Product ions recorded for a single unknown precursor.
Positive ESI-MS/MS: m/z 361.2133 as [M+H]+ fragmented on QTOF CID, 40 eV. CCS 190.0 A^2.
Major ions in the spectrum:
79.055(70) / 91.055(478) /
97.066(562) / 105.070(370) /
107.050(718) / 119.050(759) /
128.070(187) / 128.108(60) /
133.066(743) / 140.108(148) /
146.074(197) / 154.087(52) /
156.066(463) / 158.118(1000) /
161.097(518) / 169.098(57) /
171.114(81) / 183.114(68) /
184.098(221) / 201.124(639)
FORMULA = C20H28N2O4
NAME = N-{[2-(cyclopropylmethoxy)phenyl]methyl}-1,9-dioxa-4-azaspiro[5.5]undecane-4-carboxamide
SMILES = N(Cc1ccccc1OCC1CC1)C(=O)N1CCOC2(CCOCC2)C1
